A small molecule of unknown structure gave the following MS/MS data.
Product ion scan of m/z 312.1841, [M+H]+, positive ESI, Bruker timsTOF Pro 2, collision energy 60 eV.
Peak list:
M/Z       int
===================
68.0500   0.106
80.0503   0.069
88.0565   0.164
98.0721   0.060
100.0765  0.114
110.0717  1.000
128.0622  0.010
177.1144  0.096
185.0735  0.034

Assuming [M+H]+, what neutral mass results? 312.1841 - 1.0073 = 311.1768 Da.
Within 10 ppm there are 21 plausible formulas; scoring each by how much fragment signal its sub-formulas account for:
C16H26ClN3O +1.2 ppm, 89%
C15H26N3O2P +1.8 ppm, 90%
C14H22FN5O2 +3.4 ppm, 100%
C14H25N5OS -3.7 ppm, 90%
C17H21N5O +7.1 ppm, 88%
Alternative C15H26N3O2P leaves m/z 88.0565 unexplained; C14H22FN5O2 annotates it as C4H7FN+.
Result: C14H22FN5O2 explains the most MS/MS signal at +3.4 ppm, RDBE 6.
Key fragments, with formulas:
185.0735 C8H10FN2O2+, loss of C6H13N3
110.0717 C5H8N3+, loss of C9H15FN2O2
100.0765 C5H10NO+, loss of C9H13FN4O; methylene-morpholinium
98.0721 C4H8N3+, loss of C10H15FN2O2
88.0565 C4H7FN+, loss of C10H16N4O2
68.0500 C4H6N+, loss of C10H17FN4O2
Possible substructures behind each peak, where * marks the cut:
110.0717 *Cc1n[nH]c(CC)n1
98.0721 *c1n[nH]c(CC)n1
88.0565 *C1CC(F)CN1*
Hit: 4-[(2S,4R)-1-[(5-ethyl-1H-1,2,4-triazol-3-yl)methyl]-4-fluoropyrrolidine-2-carbonyl]morpholine, C14H22FN5O2, CCc1nc(CN2CC(F)CC2C(=O)N2CCOCC2)n[nH]1
